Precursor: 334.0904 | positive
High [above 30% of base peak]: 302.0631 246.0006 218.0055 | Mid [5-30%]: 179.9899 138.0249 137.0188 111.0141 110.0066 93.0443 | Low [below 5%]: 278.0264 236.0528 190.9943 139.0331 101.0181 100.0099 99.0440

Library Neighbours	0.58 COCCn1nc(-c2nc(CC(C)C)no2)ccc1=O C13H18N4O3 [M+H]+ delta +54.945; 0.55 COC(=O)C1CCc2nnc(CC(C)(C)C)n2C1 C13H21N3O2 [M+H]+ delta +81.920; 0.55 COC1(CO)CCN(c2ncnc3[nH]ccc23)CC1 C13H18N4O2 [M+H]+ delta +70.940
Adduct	[M+H]+
Neutral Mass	333.0817
Formula	C12H19N3O4S2
Rdbe	5
Groups	amide; methoxy; sulfonamide; thiazole
Smiles	COC1CC1C(=O)Nc1ncc(S(=O)(=O)NC(C)(C)C)s1
Name	rac-(1R,2R)-N-[5-(tert-butylsulfamoyl)-1,3-thiazol-2-yl]-2-methoxycyclopropane-1-carboxamide
Instrument	Bruker timsTOF Pro 2
Collision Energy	20/40/60 eV combined
Ccs	256.9
